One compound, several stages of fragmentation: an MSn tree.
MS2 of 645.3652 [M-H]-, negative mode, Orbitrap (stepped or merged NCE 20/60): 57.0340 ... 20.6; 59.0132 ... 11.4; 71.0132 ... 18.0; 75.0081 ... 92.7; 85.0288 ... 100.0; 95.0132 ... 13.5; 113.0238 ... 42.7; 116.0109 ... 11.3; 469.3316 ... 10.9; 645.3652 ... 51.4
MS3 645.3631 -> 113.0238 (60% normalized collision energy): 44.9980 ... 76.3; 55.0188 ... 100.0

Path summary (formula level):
C36H53O10- -(C31H48O7)-> C5H5O3-
What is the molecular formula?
C36H54O10
NPClassifier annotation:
Terpenoids / Triterpenoids / Oleanane triterpenoids
Candidate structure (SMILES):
CC1(C(=O)O)CCC2(C)CCC3(C)C(=CC(=O)C4C5(C)CCC(OC6OC(C(=O)O)C(O)C(O)C6O)C(C)(C)C5CCC43C)C2C1
Common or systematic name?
Monoglucuronylglycyrrhetinic acid
Natural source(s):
Glycyrrhiza uralensis, Glycyrrhiza inflata, Glycyrrhiza glabra
